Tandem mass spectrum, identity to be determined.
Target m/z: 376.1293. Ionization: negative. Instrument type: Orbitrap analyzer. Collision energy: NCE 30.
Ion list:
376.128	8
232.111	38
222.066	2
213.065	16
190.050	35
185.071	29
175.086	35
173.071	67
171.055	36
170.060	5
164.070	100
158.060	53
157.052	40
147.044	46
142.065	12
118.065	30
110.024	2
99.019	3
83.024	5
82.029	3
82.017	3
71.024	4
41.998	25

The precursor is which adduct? [M-H]-. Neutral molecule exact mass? 377.1376. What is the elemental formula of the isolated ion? C21H18N3O4-. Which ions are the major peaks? 173.071 C10H9N2O-, 164.070 C9H10NO2-, 158.060 C10H8NO-. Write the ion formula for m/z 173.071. C10H9N2O-. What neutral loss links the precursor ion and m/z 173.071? C11H9NO3. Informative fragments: 41.998 = cyanate. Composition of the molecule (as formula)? C21H19N3O4. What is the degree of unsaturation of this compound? 14. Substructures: carboxylic acid; amide; benzene ring. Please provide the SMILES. O=C(Cn1nc(-c2ccccc2)ccc1=O)NC(Cc1ccccc1)C(=O)O.
